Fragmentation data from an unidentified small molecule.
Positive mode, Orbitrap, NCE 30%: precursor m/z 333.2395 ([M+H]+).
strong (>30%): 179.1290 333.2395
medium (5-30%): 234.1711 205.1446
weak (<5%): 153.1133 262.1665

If [M+H]+ is correct, the neutral compound is 333.2395 - 1.0073 = 332.2322 Da.
Mass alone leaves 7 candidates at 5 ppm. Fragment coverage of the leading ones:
C17H36N2S2 +0.7 ppm, 2%
C17H28N6O -0.7 ppm, 100%
C16H32N2O5 +3.3 ppm, 19%
C14H29FN6O2 -4.2 ppm, 2%
Result: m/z 179.1290 explained (C9H15N4+, C17H28N6O); not explained (C16H32N2O5).
best_formula=C17H28N6O ppm_error=-0.7 rdbe=7
Here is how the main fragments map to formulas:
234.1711 C12H20N5+, loss of C5H9NO
205.1446 C11H17N4+, loss of C6H12N2O
179.1290 C9H15N4+, loss of C8H14N2O
Everything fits C(=O)(CN1CCN(c2nc(C)cc(NCC)n2)CC1)N1CCCC1, a C17H28N6O molecule.
